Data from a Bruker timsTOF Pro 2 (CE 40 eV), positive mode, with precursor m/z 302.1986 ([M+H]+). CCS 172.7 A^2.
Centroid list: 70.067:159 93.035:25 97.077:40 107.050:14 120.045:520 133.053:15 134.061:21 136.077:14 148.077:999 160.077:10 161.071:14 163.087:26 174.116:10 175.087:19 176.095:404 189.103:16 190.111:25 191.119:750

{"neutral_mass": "301.1903", "precursor_ion": "C16H24N5O+", "formula": "C16H23N5O", "rdbe": "8", "name": "4-{4-[(5-ethyl-4-methyl-4H-1,2,4-triazol-3-yl)methyl]piperazin-1-yl}phenol", "smiles": "CCc1nnc(CN2CCN(c3ccc(O)cc3)CC2)n1C"}
